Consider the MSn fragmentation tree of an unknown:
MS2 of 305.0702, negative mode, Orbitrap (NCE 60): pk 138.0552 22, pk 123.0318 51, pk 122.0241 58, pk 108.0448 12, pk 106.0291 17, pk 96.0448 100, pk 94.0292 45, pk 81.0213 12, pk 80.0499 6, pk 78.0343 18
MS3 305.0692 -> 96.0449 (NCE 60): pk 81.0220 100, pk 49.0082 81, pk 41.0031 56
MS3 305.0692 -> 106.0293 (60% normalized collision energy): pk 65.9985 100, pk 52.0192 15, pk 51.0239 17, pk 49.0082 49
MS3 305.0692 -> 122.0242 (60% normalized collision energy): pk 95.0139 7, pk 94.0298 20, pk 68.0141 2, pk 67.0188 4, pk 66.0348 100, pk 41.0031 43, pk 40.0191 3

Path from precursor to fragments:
C15H14ClN2O3- -(C10H8ClNO2)-> C5H6NO-
C15H14ClN2O3- -(C9H10ClNO2)-> C6H4NO-
C15H14ClN2O3- -(C9H10ClNO)-> C6H4NO2-
1. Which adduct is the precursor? [M-H]-
2. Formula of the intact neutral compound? C15H15ClN2O3
3. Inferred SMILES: COc1cn(C)c(C(=O)NCc2ccc(Cl)cc2)cc1=O
